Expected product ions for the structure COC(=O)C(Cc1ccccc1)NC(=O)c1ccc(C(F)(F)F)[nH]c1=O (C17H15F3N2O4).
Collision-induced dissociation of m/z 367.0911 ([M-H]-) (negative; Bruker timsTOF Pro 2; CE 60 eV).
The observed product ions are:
Mass: 68.996 112.005 113.009 116.051 126.016 130.017 132.013 133.015 152.020 161.010 162.018 172.025 175.026 180.013 182.007 187.014 197.018 200.021 202.013 217.023
I(rel): 4 22 45 11 4 8 28 100 12 42 48 6 23 10 3 10 11 45 5 19
